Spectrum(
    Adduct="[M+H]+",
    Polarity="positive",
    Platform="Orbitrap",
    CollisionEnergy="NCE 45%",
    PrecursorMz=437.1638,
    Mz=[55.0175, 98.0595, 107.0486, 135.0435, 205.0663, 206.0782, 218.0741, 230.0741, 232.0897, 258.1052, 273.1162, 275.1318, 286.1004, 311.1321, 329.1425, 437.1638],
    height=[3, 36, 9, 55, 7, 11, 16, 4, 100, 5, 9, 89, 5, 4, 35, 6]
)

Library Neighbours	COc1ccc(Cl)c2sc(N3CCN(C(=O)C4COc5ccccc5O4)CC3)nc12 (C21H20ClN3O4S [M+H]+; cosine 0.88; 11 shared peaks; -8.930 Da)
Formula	C23H24N4O3S
Precursor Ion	C23H25N4O3S+
Fragments	329.1425 C17H21N4OS+, 275.1318 C14H19N4S+, 232.0897 C12H14N3S+, 135.0435 C8H7O2+, 98.0595 C5H8NO+
Smiles	CCc1csc(-c2ccc(N3CCN(C(=O)C4COc5ccccc5O4)CC3)nc2)n1
Name	1-(2,3-DIHYDRO-1,4-BENZODIOXINE-2-CARBONYL)-4-[5-(4-ETHYL-1,3-THIAZOL-2-YL)PYRIDIN-2-YL]PIPERAZINE
